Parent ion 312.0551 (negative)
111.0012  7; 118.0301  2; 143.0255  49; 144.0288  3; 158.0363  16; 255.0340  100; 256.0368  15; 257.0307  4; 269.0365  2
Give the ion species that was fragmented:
[M-H]-
Candidate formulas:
C16H12ClN3O2 (+1.8 ppm), C8H17Cl2N7S (-6.2 ppm), C9H15NO11 (-6.8 ppm), C7H15ClF3N3O5 (-9.1 ppm); 65 CHNOPSFCl formulas within 10 ppm
Which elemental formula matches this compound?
C16H12ClN3O2
Ion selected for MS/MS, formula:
C16H11ClN3O2-
Proposed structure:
Cc1nnc(-c2ccc(NC(=O)c3ccc(Cl)cc3)cc2)o1
Instrument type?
Bruker timsTOF Pro 2
CE:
40 eV
Collision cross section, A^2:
176.1
